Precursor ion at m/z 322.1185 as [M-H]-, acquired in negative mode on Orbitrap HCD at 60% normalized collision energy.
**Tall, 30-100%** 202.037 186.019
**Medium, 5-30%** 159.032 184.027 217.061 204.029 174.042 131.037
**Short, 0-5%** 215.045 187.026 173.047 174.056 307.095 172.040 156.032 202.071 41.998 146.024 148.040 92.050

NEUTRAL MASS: 323.1270
PRECURSOR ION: C18H16N3O3-
FORMULA: C18H17N3O3
SMILES: COc1ccc2c(=O)c(C(=O)NCCc3ccccn3)c[nH]c2c1
